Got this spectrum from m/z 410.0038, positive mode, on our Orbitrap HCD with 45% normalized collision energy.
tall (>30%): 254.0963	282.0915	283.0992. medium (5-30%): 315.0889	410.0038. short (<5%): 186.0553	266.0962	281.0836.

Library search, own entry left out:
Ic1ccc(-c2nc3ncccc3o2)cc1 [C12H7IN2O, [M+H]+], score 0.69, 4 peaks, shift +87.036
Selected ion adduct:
[M+H-H2O]+
Anyone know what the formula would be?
C20H14INO2
Major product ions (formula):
283.0992 C20H13NO+; 282.0915 C20H12NO+; 254.0963 C19H12N+
Annotation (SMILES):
c1cccc(C2(O)c3ccccc3C(=O)N2c2ccc(I)cc2)c1
